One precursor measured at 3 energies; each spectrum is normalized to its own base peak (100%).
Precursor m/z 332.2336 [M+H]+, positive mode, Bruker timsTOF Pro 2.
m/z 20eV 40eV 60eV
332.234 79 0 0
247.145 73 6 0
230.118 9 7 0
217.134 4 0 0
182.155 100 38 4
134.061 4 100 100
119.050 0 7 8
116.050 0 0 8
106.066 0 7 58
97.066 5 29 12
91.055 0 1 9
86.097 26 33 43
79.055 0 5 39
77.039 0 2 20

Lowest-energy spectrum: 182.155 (C11H20NO+) on top. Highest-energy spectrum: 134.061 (C8H8NO+) on top.
Question: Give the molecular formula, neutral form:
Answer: C19H29N3O2
Question: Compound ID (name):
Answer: 3-[({[4-(piperidin-1-yl)oxan-4-yl]methyl}amino)methyl]benzamide
Question: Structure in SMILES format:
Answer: NC(=O)c1cccc(CNCC2(N3CCCCC3)CCOCC2)c1
